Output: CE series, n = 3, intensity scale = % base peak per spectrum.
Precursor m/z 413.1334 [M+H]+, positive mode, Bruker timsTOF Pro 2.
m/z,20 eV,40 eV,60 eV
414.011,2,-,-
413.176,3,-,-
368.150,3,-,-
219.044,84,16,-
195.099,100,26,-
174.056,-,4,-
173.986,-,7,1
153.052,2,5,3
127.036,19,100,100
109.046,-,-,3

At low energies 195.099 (C12H13F2+) dominates the spectrum; 127.036 (C7H5F2+) does so at high energies.
{"formula": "C19H22F2N2O4S", "smiles": "CN(C)S(=O)(=O)c1ccc(C(=O)NC2(c3ccc(F)cc3F)CCCCC2)o1"}
